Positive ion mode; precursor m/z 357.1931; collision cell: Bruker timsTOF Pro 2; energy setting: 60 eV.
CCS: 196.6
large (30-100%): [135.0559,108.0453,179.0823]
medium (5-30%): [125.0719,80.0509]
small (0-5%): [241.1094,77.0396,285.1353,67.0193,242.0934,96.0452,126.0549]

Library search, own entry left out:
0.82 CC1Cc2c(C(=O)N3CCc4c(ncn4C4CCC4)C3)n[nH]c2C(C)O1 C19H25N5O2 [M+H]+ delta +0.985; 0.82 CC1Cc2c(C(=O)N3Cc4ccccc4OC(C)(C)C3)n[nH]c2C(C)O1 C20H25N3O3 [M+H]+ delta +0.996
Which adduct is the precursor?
[M+H]+
Neutral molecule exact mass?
356.1848
Molecular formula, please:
C19H24N4O3
Can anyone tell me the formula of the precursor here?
C19H25N4O3+
Annotate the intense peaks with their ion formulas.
179.0823 C9H11N2O2+, 135.0559 C7H7N2O+, 108.0453 C6H6NO+
What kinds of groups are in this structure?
amide, pyridine, pyrazole
What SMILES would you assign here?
C1CC(Oc2ccnc(CNC(=O)c3n[nH]c4c3CC(C)OC4C)c2)C1
Give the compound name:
rac-(5R,7S)-N-[(4-cyclobutoxypyridin-2-yl)methyl]-5,7-dimethyl-1H,4H,5H,7H-pyrano[3,4-c]pyrazole-3-carboxamide
